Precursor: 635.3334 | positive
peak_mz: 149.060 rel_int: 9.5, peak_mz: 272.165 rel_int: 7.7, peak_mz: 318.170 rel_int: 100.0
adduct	[2M+H]+
formula	C18H23NO4
fragments	318.170 C18H24NO4+; 272.165 C17H22NO2+; 149.060 C9H9O2+
smiles	CCOc1cccc(C(=O)N2CC3CCCCC3(C(=O)O)C2)c1
instrument	Bruker timsTOF Pro 2
collision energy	40 eV
ccs	255.7
